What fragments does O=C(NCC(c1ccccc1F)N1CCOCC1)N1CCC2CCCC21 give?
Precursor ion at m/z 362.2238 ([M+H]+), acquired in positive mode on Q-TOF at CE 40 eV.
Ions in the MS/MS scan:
(67.0542,2) [C5H7+]; (81.0699,4) [C6H9+]; (88.0757,5) [C4H10NO+]; (93.0699,5) [C7H9+]
(95.0856,38) [C7H11+]; (109.0649,5) [C7H9O+]; (110.0967,3) [C7H12N+]; (138.0918,100) [C8H12NO+]
(146.0405,3) [C9H5FN+]; (164.0510,5) [C9H7FNO+]; (251.1192,3) [C13H16FN2O2+]; (275.1557,9) [C16H20FN2O+]
